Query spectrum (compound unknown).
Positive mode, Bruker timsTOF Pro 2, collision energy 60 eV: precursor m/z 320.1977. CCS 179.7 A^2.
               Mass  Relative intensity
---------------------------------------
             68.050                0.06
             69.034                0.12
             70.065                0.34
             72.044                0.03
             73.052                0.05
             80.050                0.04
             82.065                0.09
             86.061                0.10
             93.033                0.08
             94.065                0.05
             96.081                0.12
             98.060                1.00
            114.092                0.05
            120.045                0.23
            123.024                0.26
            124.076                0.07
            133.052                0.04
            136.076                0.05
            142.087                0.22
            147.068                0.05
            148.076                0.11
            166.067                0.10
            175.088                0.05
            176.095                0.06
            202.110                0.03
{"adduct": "[M+H]+", "formula": "C17H25N3O3", "smiles": "O=C1CCCN1CC(O)CN1CCN(c2cccc(O)c2)CC1"}
